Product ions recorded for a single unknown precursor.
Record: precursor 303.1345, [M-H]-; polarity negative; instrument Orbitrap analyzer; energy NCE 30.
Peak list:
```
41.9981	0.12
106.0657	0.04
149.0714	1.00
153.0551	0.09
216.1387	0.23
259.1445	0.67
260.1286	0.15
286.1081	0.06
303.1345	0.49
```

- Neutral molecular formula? C16H20N2O4
- Candidate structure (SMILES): NC(=O)Cc1ccc(NC(=O)C2CCCC(C(=O)O)C2)cc1
